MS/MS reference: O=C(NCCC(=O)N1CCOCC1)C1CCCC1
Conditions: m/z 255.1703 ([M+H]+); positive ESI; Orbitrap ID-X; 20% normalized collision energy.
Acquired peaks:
69.0698|7.9
88.0756|14.7
97.0648|5.4
98.0963|2.1
142.0863|11.7
159.1128|9.7
168.1020|100.0
255.1707|12.8
